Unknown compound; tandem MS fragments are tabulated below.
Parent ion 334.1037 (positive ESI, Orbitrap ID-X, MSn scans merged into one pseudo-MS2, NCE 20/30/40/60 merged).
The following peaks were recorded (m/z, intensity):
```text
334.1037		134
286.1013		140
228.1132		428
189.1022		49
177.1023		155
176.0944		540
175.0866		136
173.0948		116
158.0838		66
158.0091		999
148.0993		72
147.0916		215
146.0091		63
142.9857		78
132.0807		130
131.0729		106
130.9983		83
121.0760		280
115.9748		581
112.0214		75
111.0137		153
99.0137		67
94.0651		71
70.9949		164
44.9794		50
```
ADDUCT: [M+H]+
FORMULA: C16H19N3OS2
SMILES: CSCc1cnc(CNc2ccc3c(c2)CCCC(=O)N3)s1
